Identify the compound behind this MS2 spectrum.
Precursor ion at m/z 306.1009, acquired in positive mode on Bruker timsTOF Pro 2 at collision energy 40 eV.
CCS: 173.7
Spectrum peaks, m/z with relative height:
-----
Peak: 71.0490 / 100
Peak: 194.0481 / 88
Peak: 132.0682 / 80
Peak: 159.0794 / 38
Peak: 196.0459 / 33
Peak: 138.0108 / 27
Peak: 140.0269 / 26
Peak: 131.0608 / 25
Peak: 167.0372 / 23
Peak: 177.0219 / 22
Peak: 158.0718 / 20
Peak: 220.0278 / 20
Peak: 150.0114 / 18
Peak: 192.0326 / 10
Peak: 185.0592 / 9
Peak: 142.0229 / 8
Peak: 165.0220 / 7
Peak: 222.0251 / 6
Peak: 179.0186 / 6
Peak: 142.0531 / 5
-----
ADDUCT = [M+H]+
FORMULA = C15H16ClN3O2
SMILES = c1c(NC(=O)CC2CCCO2)cnn1-c1ccccc1Cl
